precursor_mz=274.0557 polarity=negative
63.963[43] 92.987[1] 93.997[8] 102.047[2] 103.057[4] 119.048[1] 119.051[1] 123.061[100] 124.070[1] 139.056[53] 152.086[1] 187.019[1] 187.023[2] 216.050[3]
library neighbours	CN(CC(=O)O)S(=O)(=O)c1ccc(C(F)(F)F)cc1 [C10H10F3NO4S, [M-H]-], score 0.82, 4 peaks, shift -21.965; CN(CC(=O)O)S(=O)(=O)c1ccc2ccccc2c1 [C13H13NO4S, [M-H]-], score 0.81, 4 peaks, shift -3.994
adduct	[M-H]-
candidate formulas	C11H14FNO4S (+0.8 ppm), C8H15F2NO5S (-3.4 ppm), C12H15F2NS2 (+5.7 ppm); 35 CHNOPSFCl formulas within 10 ppm
formula	C11H14FNO4S
precursor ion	C11H13FNO4S-
fragments	216.050 C9H11FNO2S-, 123.061 C8H8F-, 93.997 CH4NO2S-, 63.963 O2S-
smiles	Cc1cc(S(=O)(=O)N(C)CC(=O)O)cc(C)c1F
instrument	Bruker timsTOF Pro 2
collision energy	60 eV
ccs	160.4
